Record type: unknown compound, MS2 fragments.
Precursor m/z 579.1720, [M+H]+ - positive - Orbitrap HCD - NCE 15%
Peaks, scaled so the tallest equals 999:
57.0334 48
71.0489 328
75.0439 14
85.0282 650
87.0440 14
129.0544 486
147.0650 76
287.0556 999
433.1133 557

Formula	C27H30O14
Smiles	CC1OC(Oc2cc(O)c3c(=O)c(OC4OC(C)C(O)C(O)C4O)c(-c4ccc(O)cc4)oc3c2)C(O)C(O)C1O
Name	Kaempferitrin
